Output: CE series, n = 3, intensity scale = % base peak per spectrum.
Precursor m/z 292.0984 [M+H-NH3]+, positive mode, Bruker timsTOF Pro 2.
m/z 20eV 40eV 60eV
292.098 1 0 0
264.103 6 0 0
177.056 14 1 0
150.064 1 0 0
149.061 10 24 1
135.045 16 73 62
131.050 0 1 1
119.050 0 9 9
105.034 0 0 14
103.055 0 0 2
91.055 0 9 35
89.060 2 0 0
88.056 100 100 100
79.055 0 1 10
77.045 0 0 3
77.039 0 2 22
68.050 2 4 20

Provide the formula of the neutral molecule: C15H17FN2O4. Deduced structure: NC(=O)C1CC(F)CN1C(=O)CCc1cccc2c1OCO2.
